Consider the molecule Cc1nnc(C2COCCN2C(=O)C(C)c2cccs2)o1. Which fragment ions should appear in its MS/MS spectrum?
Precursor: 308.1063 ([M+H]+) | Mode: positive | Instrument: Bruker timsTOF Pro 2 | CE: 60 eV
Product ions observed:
65.039	3
67.054	13
77.039	29
78.047	9
85.012	4
85.039	7
86.060	44
97.014	3
97.999	2
98.015	2
104.026	6
104.029	3
111.027	100
113.023	10
168.996	2
